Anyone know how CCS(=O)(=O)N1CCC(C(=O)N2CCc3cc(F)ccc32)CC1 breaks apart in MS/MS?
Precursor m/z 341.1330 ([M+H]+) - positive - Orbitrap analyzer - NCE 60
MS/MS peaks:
>30%	84.0810 [C5H10N+]
5-30%	138.0719 [C8H9FN+],137.0641,136.0563 [C8H7FN+],122.0275 [C3H8NO2S+],112.0761 [C6H10NO+],83.0731 [C5H9N+],82.0653 [C5H8N+],69.0336 [C4H5O+],56.0496 [C3H6N+],55.0544 [C4H7+]
<5%	112.1125 [C7H14N+]
